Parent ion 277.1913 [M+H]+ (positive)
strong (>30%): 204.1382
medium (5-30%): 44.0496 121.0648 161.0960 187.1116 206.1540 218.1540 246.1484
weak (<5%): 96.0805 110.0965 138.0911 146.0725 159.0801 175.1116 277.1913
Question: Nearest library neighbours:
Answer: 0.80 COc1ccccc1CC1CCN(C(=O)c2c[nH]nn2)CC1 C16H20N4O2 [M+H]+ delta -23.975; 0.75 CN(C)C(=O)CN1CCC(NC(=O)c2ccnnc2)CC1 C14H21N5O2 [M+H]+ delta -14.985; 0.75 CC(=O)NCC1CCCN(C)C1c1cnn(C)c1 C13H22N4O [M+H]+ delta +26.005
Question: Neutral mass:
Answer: 276.1838
Question: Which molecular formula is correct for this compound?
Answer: C16H24N2O2
Question: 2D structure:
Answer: COc1ccc(C2C(CNC(C)=O)CCCN2C)cc1
Question: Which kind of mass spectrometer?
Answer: Orbitrap ID-X
Question: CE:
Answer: 30% (normalized)
